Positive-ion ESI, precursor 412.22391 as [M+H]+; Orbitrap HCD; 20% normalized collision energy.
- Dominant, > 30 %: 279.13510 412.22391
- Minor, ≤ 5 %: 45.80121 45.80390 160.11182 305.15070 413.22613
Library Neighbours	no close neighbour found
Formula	C24H25N7
Fragments	279.13510 C15H15N6+
Rdbe	16
Smiles	N1(c2nc(NCc3ccccc3)c3nccnc3n2)CCN(Cc2ccccc2)CC1
Name	N-benzyl-2-(4-benzylpiperazin-1-yl)pteridin-4-amine
